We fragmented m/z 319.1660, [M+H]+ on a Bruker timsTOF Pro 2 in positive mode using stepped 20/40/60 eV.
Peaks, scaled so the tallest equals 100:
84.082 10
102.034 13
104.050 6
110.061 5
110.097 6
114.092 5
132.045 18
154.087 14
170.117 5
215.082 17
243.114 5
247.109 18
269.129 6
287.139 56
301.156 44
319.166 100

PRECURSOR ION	C17H23N2O4+
FRAGMENTS	301.156 C17H21N2O3+, 287.139 C16H19N2O3+, 247.109 C13H15N2O3+, 215.082 C12H11N2O2+, 154.087 C8H12NO2+, 132.045 C8H6NO+, 102.034 C7H4N+, 84.082 C5H10N+
FORMULA	C17H22N2O4
RDBE	8
GROUPS	amide; methoxy; nitrile; benzene ring; morpholine
SMILES	O(C)CC1CN(C(=O)COc2ccccc2C#N)CC(C)(C)O1
NAME	2-{2-[6-(methoxymethyl)-2,2-dimethylmorpholin-4-yl]-2-oxoethoxy}benzonitrile
